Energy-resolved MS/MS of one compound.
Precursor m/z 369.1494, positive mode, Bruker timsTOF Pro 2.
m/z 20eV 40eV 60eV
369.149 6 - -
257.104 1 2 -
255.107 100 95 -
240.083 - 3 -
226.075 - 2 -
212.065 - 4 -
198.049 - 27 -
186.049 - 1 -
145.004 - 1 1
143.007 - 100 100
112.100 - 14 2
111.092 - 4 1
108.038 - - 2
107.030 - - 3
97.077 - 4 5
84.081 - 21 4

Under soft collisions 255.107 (C13H17ClFN2+) leads; under hard collisions 143.007 (C7H5ClF+) leads.
Q: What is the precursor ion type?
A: [M+H]+
Q: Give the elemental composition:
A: C17H22ClFN4O2
Q: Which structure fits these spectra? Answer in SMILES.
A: COCc1noc(C(C)N2CCN(Cc3ccc(F)cc3Cl)CC2)n1
